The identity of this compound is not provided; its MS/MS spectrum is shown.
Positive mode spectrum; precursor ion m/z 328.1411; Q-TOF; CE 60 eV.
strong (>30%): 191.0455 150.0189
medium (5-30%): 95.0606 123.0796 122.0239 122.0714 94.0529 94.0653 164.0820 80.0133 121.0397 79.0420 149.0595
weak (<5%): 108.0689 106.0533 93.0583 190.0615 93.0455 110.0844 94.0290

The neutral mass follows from [M+H]+ as 328.1411 - 1.0073 = 327.1338 Da.
How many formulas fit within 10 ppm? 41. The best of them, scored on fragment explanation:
C13H18FN5O4 -1.4 ppm, 100%
C16H17N5O3 +2.1 ppm, 100%
C14H22N3O4P -3.0 ppm, 100%
Fragment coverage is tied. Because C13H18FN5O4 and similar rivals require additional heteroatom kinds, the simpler C16H17N5O3 is chosen (+2.1 ppm; RDBE 11).
Explained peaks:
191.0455 C9H7N2O3+, loss of C7H11N3
164.0820 C8H10N3O+, loss of C8H8N2O2
122.0714 C6H8N3+, loss of C10H10N2O3
121.0397 C6H5N2O+, loss of C10H13N3O2
95.0606 C5H7N2+, loss of C11H11N3O3
94.0529 C5H6N2+, loss of C11H12N3O3
79.0420 C5H5N+, loss of C11H13N4O3
Our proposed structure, Cc1oc2ncn(C)c(=O)c2c1C(=O)Nc1ccc(N(C)C)nc1, matches the formula C16H17N5O3.
